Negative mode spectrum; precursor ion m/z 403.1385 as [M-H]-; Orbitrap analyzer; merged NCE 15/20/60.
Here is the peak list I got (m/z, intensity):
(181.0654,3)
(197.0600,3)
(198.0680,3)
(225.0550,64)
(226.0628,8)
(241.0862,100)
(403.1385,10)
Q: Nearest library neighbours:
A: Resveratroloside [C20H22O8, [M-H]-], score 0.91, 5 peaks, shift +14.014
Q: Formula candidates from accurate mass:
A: C15H29ClO10 (+2.1 ppm), C19H23F3O6 (+2.7 ppm), C21H24O8 (-3.3 ppm), C12H26FN4O8P (-3.6 ppm), C9H22ClF5N8O2 (-4.1 ppm); 76 CHNOPSFCl formulas within 5 ppm
Q: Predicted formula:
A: C21H24O8
Q: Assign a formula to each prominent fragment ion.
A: 241.0862 C15H13O3-, 226.0628 C14H10O3-, 225.0550 C14H9O3-
Q: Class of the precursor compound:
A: Stilbene glycosides
Q: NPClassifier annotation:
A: Shikimates and Phenylpropanoids / Stilbenoids
Q: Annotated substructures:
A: phenol, alcohol, methoxy, glycoside, benzene ring
Q: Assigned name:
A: Pinostilbenoside
Q: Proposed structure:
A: COc1cc(O)cc(C=Cc2ccc(OC3OC(CO)C(O)C(O)C3O)cc2)c1
